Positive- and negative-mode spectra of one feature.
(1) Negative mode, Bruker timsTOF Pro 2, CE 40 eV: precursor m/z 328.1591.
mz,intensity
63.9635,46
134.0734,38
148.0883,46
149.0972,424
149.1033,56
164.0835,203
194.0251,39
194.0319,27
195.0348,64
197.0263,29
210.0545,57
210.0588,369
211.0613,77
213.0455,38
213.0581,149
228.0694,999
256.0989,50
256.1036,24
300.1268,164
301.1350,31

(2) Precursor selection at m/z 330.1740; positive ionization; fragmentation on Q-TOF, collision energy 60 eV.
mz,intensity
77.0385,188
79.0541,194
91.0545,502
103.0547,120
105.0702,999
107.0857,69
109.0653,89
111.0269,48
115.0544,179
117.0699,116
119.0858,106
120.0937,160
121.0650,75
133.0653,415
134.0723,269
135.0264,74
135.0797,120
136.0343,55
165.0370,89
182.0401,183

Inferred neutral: 329.1664 from 328.1591 as [M-H]-, 329.1667 from 330.1740 as [M+H]+
Q: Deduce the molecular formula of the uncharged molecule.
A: C16H27NO4S
Q: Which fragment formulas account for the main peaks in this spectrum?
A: from the [M-H]- precursor, 300.1268 C14H22NO4S-, 228.0694 C10H14NO3S-, 213.0581 C10H13O3S-, 210.0588 C10H12NO2S-, 149.0972 C10H13O-
Q: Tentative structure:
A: CCOc1cc(C)c(C(C)C)cc1S(=O)(=O)NC(CC)CO
Q: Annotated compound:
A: 2-ethoxy-N-(1-hydroxybutan-2-yl)-4-methyl-5-(propan-2-yl)benzene-1-sulfonamide
